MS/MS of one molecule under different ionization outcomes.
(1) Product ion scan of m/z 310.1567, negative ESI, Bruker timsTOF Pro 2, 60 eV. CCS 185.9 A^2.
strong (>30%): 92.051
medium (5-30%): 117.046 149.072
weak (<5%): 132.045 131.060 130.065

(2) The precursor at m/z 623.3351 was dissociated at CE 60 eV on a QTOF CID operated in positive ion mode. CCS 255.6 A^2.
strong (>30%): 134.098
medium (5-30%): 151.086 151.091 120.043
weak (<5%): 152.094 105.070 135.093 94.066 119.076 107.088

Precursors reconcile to 311.1640 from 310.1567 as [M-H]-; 311.1639 from 623.3351 as [2M+H]+.
{"formula": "C18H21N3O2", "fragments": "from the [M-H]- precursor, 149.072 C8H9N2O-; 117.046 C7H5N2-; 92.051 C6H6N-", "smiles": "CNC(=O)c1ccc(NC(=O)CNc2cccc(C)c2C)cc1"}
